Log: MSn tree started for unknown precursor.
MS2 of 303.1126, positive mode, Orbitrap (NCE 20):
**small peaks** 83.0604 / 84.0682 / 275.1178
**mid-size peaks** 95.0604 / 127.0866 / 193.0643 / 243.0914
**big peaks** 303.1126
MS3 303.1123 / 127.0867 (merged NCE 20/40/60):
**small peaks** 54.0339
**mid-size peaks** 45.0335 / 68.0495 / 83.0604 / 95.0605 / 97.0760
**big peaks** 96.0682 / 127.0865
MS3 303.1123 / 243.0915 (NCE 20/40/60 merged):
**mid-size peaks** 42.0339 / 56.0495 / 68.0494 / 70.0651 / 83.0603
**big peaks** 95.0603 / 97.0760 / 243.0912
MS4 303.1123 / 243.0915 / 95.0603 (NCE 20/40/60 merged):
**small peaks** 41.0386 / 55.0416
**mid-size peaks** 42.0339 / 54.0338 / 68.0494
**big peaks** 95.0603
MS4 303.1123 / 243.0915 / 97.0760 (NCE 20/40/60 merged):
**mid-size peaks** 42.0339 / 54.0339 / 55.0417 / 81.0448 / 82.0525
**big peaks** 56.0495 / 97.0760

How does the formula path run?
C11H19N4O4S+, minus C5H8N2O3S gives C6H11N2O+
C11H19N4O4S+, minus C2H4O2 gives C9H15N4O2S+, minus C4H8N2O2S gives C5H7N2+
C11H19N4O4S+, minus C2H4O2 gives C9H15N4O2S+, minus C4H6N2O2S gives C5H9N2+
- Which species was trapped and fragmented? [M+H]+
- Candidate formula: C11H18N4O4S
- In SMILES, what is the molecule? COCC(=O)N1CCN(S(=O)(=O)c2cn(C)cn2)CC1
